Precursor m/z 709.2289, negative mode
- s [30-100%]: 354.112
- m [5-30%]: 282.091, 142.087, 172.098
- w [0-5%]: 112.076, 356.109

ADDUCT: [2M-H]-
FORMULA: C17H22ClNO5
FRAGMENTS: 354.112 C17H21ClNO5-; 282.091 C14H17ClNO3-; 172.098 C8H14NO3-; 142.087 C7H12NO2-; 112.076 C6H10NO-
GROUPS: carboxylic acid; amide; benzene ring; aryl chloride
SMILES: O=C(O)CCN(C(=O)COCc1ccccc1Cl)C1CCOCC1
NAME: 3-{2-[(2-chlorophenyl)methoxy]-N-(oxan-4-yl)acetamido}propanoic acid
INSTRUMENT: Bruker timsTOF Pro 2
COLLISION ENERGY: 20/40/60 eV combined
CCS: 262.7
